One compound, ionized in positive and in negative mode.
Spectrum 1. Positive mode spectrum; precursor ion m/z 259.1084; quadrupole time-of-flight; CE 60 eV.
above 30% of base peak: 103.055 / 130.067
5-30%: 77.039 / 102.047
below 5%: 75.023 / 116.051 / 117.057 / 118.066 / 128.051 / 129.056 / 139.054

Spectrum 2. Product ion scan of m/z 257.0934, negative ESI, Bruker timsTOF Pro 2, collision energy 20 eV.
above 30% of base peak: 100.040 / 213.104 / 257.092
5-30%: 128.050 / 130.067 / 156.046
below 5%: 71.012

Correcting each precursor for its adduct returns 258.1011 from 259.1084 as [M+H]+; 258.1007 from 257.0934 as [M-H]-.
1. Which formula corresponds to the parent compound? C14H14N2O3
2. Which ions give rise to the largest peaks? from the [M-H]- precursor, 213.104 C13H13N2O-; 156.046 C10H6NO-; 130.067 C9H8N-; 128.050 C9H6N-; 100.040 C4H6NO2-
3. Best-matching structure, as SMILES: O=C(O)C1CN(C(=O)Cc2c[nH]c3ccccc23)C1
